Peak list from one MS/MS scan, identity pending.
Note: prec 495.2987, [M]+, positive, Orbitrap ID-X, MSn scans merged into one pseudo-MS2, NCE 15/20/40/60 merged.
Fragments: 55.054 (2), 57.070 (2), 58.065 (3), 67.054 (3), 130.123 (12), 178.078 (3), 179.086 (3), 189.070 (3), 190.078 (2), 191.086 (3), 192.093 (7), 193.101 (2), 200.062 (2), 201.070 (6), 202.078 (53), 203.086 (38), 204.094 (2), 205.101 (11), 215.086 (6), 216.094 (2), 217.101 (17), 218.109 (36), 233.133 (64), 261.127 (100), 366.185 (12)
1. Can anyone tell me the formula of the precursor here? C33H39N2O2+
2. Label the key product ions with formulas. 261.127 C19H17O+; 233.133 C18H17+; 202.078 C16H10+
3. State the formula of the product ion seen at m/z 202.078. C16H10+
4. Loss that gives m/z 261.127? C14H22N2O
5. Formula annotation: C33H39N2O2+
6. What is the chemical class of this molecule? Anilides
7. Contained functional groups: amide; quaternary ammonium; benzene ring
8. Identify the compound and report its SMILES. Cc1ccc(-c2ccc3c(c2)C=C(C(=O)Nc2ccc(C[N+](C)(C)C4CCOCC4)cc2)CCC3)cc1
